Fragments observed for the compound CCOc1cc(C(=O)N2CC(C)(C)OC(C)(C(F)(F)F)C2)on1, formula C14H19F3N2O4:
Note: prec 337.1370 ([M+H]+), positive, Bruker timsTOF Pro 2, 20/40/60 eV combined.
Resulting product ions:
68.9980; 3 | 84.0816; 5 [C5H10N+] | 112.0035; 23 [C4H2NO3+] | 138.0534; 3 [C5H7F3N+] | 140.0348; 23 [C6H6NO3+] | 180.0998; 5 [C8H13F3N+] | 184.0975; 3 | 265.0803; 2 [C10H12F3N2O3+] | 266.0642; 2 [C10H11F3NO4+] | 309.1066; 3 [C12H16F3N2O4+] | 337.1382; 100 [C14H20F3N2O4+]
